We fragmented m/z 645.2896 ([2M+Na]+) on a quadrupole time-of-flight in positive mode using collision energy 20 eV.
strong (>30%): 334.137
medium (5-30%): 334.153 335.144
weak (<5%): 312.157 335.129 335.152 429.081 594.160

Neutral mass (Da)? 311.1495
Identify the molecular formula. C15H17N7O
